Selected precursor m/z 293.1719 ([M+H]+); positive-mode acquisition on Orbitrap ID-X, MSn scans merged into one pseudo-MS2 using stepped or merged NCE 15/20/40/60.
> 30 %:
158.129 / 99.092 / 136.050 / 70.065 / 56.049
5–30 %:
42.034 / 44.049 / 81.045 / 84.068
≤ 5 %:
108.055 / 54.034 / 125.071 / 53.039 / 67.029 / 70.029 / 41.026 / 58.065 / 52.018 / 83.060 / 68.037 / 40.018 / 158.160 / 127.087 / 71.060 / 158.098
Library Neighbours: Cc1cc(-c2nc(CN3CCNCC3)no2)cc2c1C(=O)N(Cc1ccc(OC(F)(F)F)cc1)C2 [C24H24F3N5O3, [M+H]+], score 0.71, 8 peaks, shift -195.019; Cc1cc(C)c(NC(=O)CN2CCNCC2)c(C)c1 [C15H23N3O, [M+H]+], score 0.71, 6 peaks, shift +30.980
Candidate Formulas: C13H20N6O2 (-0.5 ppm), C13H28N2OS2 (+1.1 ppm), C18H22F2O (+2.6 ppm), C10H21FN6O3 (-4.4 ppm); 8 CHNOPSFCl formulas within 5 ppm
Formula: C13H20N6O2
Fragments: 158.129 C7H16N3O+, 136.050 C6H6N3O+, 99.092 C5H11N2+, 81.045 C4H5N2+, 70.065 C4H8N+, 56.049 C3H6N+, 44.049 C2H6N+, 42.034 C2H4N+
Smiles: CNC(=O)CN1CCN(C(=O)Nc2ccnnc2C)CC1
